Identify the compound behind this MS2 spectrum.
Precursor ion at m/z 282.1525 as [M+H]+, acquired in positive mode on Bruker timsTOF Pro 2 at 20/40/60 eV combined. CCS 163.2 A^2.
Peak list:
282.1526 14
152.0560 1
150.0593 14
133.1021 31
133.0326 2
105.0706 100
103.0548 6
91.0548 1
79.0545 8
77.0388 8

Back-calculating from [M+H]+, 282.1525 - 1.0073 yields a neutral mass of 281.1452 Da.
Elemental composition C15H23NO2S (+1.0 ppm, RDBE 5), picked from 14 formulas within 10 ppm.
Product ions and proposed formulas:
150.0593 C5H12NO2S+, loss of C10H12
133.1021 C10H13+, loss of C5H11NO2S
105.0706 C8H9+, loss of C7H15NO2S
103.0548 C8H7+, loss of C7H17NO2S
79.0545 C6H7+, loss of C9H17NO2S
77.0388 C6H5+, loss of C9H19NO2S; phenyl
For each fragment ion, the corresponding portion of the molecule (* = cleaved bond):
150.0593 *NCC1CCCS1(=O)=O
133.1021 *C(C)Cc1ccccc1C
105.0706 *Cc1ccccc1C
103.0548 *Cc1ccccc1C
The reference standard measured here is 2-({[1-(2-methylphenyl)propan-2-yl]amino}methyl)-1lambda6-thiolane-1,1-dione, C15H23NO2S, Cc1ccccc1CC(C)NCC1CCCS1(=O)=O.
